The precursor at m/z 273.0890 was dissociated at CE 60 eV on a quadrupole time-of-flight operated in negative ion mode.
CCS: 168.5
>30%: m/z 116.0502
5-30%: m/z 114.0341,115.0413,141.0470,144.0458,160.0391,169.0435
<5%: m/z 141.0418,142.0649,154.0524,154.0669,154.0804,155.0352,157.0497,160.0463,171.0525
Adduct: [M-H]-
Neutral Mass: 274.0954
Formula: C14H14N2O4
Smiles: O=C(O)C1COCCN1C(=O)c1ccc2[nH]ccc2c1
